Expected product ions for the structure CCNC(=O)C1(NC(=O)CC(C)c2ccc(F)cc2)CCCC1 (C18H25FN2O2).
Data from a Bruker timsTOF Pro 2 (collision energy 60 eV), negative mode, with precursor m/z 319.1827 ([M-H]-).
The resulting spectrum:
strong (>30%): 110.0614 [C6H8NO-] 138.0924 [C8H12NO-] 155.1200 [C8H15N2O-]
medium (5-30%): 80.0498 [C5H6N-] 108.0460 [C6H6NO-] 121.0487 127.0884 [C6H11N2O-]
weak (<5%): 83.0511 [C5H7O-]
